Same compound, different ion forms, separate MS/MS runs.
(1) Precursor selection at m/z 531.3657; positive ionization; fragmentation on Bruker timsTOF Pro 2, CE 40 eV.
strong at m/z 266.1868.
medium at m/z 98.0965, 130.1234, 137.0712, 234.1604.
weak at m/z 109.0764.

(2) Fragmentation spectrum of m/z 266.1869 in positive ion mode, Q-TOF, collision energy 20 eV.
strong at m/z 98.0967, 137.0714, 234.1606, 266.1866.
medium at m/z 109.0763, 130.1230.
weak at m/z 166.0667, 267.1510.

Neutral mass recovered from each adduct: 265.1792 from 531.3657 as [2M+H]+, 265.1796 from 266.1869 as [M+H]+.
Q: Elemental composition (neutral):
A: C14H23N3O2
Q: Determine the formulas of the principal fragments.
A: from the [M+H]+ precursor, 234.1606 C13H20N3O+, 137.0714 C7H9N2O+, 130.1230 C7H16NO+, 109.0763 C6H9N2+, 98.0967 C6H12N+
Q: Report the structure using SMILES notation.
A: COC1CCCN(C(=O)Cc2c(C)n[nH]c2C)CC1
